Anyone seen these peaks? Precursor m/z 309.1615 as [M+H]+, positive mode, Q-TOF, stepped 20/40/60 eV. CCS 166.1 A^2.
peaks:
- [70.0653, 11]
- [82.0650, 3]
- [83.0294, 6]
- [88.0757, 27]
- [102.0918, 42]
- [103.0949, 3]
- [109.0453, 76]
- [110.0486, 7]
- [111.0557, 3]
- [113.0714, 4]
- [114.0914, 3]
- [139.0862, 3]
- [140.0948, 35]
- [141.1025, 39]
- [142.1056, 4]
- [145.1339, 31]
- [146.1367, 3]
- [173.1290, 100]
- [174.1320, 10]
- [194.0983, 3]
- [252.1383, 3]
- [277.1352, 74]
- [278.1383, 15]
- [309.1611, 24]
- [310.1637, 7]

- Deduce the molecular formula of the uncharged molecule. C16H21FN2O3
- Top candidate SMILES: COCCN1CCCN(C(=O)Cc2ccc(F)cc2)CC1=O
